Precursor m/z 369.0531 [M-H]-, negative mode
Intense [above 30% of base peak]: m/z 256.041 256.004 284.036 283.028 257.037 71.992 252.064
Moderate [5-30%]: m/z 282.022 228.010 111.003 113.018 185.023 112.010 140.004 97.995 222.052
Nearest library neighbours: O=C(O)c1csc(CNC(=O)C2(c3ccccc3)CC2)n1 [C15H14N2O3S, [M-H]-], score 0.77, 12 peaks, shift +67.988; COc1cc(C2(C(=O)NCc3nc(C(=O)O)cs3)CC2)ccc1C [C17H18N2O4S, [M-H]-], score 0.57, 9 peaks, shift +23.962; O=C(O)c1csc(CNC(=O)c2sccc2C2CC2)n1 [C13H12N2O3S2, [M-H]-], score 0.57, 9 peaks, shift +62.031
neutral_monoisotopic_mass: 370.0599
Which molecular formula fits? C16H13F3N2O3S
Main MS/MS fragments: 282.022 C15H8NO3S-; 185.023 C9H4F3O-; 113.018 C4H5N2S-
List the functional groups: carboxylic acid; amide; benzene ring; thiazole; trifluoromethyl
Propose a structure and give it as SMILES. O=C(O)c1csc(CNC(=O)C2(c3cccc(C(F)(F)F)c3)CC2)n1
Instrument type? Bruker timsTOF Pro 2
Which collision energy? 40 eV
CCS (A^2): 183.5
